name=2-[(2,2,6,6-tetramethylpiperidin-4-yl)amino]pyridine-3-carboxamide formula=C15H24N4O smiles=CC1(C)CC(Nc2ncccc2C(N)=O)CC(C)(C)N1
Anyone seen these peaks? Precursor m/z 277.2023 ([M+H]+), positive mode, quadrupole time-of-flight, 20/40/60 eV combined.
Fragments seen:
78.034	6	C5H4N+
93.045	5	C5H5N2+
106.029	6	C6H4NO+
121.040	14	C6H5N2O+
138.067	21	C6H8N3O+
140.144	88	C9H18N+
145.077	3	C9H9N2+
147.056	37	C8H7N2O+
159.056	4	C9H7N2O+
164.083	48	C8H10N3O+
187.087	10	C11H11N2O+
204.114	11	C11H14N3O+
260.176	2	C15H22N3O+
277.203	100	C15H25N4O+
